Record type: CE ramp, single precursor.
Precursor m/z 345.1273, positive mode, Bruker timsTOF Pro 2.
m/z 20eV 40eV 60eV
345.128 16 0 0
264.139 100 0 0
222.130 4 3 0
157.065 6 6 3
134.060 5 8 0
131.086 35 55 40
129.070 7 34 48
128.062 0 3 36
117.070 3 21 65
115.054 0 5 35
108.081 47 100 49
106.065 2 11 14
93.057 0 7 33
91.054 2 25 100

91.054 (C7H7+) becomes the base peak at high energy, while 264.139 (C18H18NO+) holds that role at low energy.
{"adduct": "[M+H]+", "formula": "C18H20N2O3S", "name": "2-(2,3-dihydro-1H-inden-1-yl)-N-[3-(sulfamoylmethyl)phenyl]acetamide", "smiles": "NS(=O)(=O)Cc1cccc(NC(=O)CC2CCc3ccccc32)c1"}
